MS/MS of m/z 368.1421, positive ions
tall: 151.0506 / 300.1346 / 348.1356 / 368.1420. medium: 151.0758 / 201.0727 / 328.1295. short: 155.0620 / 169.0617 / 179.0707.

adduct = [M+H]+
formula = C17H19F2N3O4
fragments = 348.1356 C17H19FN3O4+; 328.1295 C17H18N3O4+; 300.1346 C16H18N3O3+; 201.0727 C10H11F2O2+; 179.0707 C10H11O3+; 151.0758 C9H11O2+; 151.0506 C7H7N2O2+
smiles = COc1ccc(CCNC(=O)c2cn3c(n2)COCC3)cc1OC(F)F
name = N-{2-[3-(difluoromethoxy)-4-methoxyphenyl]ethyl}-5H,6H,8H-imidazo[2,1-c][1,4]oxazine-2-carboxamide
instrument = Bruker timsTOF Pro 2
collision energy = 20 eV
ccs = 178.9
